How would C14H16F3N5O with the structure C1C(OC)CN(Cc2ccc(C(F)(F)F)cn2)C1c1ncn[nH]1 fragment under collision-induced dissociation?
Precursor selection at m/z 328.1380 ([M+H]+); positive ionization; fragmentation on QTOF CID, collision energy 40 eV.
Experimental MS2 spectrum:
m/z,RelativeIntensity,label
227.0799,1000,C11H10F3N2+
259.1060,144,C12H14F3N2O+
160.0375,97,C7H5F3N+
148.0374,86,C6H5F3N+
120.0562,53,C6H6N3+
80.0504,52,
198.0530,48,C10H7F3N+
181.1089,39,C8H13N4O+
119.0486,36,
210.0533,26,C11H7F3N+
201.0645,25,C9H8F3N2+
200.0688,21,C10H9F3N+
